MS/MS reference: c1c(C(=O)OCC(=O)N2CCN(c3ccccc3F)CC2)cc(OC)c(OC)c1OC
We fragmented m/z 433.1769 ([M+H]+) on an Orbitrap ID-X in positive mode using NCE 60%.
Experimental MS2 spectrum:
#ProductMz	intensity	Annotation
79.054	11	C6H7+
81.033	5	C5H5O+
81.070	5
95.049	5	C6H7O+
109.065	9	C7H9O+
122.036	6	C7H6O2+
124.052	12	C7H8O2+
139.075	22	C8H11O2+
152.047	31	C8H8O3+
167.070	16	C9H11O3+
185.081	6	C9H13O4+
195.065	100	C10H11O4+
